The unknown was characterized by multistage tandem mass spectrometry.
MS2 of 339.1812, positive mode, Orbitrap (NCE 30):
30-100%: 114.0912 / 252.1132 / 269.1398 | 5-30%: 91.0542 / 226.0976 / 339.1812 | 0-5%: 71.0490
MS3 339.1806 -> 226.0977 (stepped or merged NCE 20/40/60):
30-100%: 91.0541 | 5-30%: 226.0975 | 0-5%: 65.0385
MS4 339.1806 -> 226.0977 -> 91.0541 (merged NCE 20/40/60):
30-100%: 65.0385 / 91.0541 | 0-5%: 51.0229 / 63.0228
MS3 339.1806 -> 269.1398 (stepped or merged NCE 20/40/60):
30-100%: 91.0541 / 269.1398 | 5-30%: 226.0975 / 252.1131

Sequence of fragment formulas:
C19H23N4O2+ -(C6H11NO)-> C13H12N3O+ -(C6H5N3O)-> C7H7+
C19H23N4O2+ -(C4H6O)-> C15H17N4O+
Adduct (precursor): [M+H]+. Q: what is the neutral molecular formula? C19H22N4O2. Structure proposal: CCCC(=O)NCCn1c(=O)n(Cc2ccccc2)c2cccnc21. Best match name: N-(2-{1-BENZYL-2-OXO-1H,2H,3H-IMIDAZO[4,5-B]PYRIDIN-3-YL}ETHYL)BUTANAMIDE.
